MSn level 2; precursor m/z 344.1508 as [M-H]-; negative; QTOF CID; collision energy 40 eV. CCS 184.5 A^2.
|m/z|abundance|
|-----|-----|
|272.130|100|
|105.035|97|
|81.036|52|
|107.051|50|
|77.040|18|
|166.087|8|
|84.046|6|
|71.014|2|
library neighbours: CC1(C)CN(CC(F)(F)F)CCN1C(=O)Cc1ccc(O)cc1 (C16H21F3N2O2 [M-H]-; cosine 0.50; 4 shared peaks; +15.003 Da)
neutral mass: 345.1576
candidate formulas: C20H27NS2 (-1.2 ppm), C19H23NO5 (+1.3 ppm), C20H24FNOS (+5.3 ppm), C9H25Cl2N9O (+6.3 ppm), C10H22F3N7OS (+6.4 ppm); 50 CHNOPSFCl formulas within 10 ppm
formula: C19H23NO5
smiles: Cc1ccc(C2COCCN2Cc2ccc(OC(C)C(=O)O)cc2)o1
